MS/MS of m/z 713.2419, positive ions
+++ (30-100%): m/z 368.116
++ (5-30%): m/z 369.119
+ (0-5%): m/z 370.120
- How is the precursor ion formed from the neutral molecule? [2M+Na]+
- Neutral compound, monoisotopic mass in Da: 345.1259
- Molecular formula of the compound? C16H19N5O2S
- MS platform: Bruker timsTOF Pro 2
- Collision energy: 40 eV
- Collision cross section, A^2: 245.3
